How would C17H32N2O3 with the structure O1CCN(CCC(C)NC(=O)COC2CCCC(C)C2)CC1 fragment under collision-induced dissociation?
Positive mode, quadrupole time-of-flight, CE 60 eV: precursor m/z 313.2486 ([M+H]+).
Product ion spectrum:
72.0814 6 C4H10N+
97.1018 20 C7H13+
100.0761 33 C5H10NO+
102.0557 100 C4H8NO2+
130.0867 67 C6H12NO2+
CCS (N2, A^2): 183.9
